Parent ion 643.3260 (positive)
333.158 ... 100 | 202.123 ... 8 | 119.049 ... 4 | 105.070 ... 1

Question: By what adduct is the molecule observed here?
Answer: [2M+Na]+
Question: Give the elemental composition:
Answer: C19H22N2O2
Question: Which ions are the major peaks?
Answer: 333.158 C19H22N2NaO2+; 202.123 C13H16NO+
Question: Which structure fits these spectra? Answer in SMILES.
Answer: Cc1ccc(C2CCCCN2C(=O)c2cc(C3CC3)on2)cc1
Question: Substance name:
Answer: 1-(5-cyclopropyl-1,2-oxazole-3-carbonyl)-2-(4-methylphenyl)piperidine
Question: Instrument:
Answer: Bruker timsTOF Pro 2
Question: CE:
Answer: 20/40/60 eV combined
Question: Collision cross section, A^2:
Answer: 272.8
